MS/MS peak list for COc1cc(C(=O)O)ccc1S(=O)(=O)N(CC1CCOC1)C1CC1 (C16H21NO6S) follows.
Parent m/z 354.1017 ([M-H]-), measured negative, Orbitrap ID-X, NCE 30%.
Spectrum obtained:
63.9619; 171 O2S- / 123.0079; 26 / 139.9932; 30 C6H4O2S- / 141.0021; 24 / 168.9960; 27 C7H5O3S- / 170.0037; 354 C7H6O3S- / 171.0116; 35 C7H7O3S- / 196.0431; 94 C9H10NO2S- / 204.0692; 379 C8H14NO3S- / 226.0535; 36 C10H12NO3S- / 240.0690; 49 C11H14NO3S- / 295.0881; 62 C14H17NO4S- / 296.0955; 1000 C14H18NO4S- / 327.0779; 55 C14H17NO6S- / 354.1006; 31 C16H20NO6S-
